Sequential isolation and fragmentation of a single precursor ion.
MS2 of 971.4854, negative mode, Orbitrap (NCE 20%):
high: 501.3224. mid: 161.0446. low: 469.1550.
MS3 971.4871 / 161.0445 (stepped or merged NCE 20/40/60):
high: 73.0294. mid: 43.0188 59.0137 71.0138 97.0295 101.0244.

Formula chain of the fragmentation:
C48H75O20-, minus C42H66O15 gives C6H9O5-
1. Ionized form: [M-H]-
2. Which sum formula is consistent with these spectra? C48H76O20
3. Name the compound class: Lipids and lipid-like molecules > Steroids and steroid derivatives
4. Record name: Isochiisanoside
5. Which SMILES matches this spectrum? C=C(C)C1CCC2(C(=O)OC3OC(COC4OC(CO)C(OC5OC(C)C(O)C(O)C5O)C(O)C4O)C(O)C(O)C3O)CCC3(C)C(CC(O)C4C5(C)C(CC(=O)O)OC(C)(C)C5CCC43C)C12
